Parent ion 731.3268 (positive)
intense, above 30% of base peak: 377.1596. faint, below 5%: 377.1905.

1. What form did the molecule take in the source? [2M+Na]+
2. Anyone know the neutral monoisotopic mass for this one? 354.1692
3. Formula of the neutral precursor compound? C19H22N4O3
4. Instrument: Bruker timsTOF Pro 2
5. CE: 40 eV
6. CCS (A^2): 261.0
